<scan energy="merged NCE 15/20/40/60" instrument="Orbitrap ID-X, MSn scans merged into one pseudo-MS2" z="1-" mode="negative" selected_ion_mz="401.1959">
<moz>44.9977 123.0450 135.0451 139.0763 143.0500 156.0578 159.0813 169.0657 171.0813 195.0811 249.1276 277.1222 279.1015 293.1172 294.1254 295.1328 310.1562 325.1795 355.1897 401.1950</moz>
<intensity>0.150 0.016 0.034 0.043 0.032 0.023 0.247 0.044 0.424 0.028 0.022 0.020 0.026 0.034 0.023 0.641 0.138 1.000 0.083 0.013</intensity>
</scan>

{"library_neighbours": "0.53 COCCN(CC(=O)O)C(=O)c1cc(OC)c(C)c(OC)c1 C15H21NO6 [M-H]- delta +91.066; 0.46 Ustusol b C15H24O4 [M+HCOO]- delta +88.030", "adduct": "[M+HCOO]-", "formula": "C22H28O4", "name": "vamorolone", "smiles": "CC1CC2C3CCC4=CC(=O)C=CC4(C)C3=CCC2(C)C1(O)C(=O)CO"}
